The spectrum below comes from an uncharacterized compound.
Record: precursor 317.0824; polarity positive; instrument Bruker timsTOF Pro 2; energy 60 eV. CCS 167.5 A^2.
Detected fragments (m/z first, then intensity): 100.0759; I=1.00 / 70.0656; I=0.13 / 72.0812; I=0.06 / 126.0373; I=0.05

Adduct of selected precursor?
[M+H]+
What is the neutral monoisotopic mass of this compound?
316.0745
Which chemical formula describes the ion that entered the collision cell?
C14H19Cl2N2O2+
Which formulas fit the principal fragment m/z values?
100.0759 C5H10NO+; 72.0812 C4H10N+; 70.0656 C4H8N+
m/z 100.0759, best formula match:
C5H10NO+
If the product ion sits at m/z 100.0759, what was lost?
C9H9Cl2NO
What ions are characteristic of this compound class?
100.0759 = methylene-morpholinium
Formula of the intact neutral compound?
C14H18Cl2N2O2
Q: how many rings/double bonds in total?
6
Present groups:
amide; tertiary amine; benzene ring; morpholine; aryl chloride
Structure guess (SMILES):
O=C(CN1CCOCC1)NCCc1ccc(Cl)cc1Cl
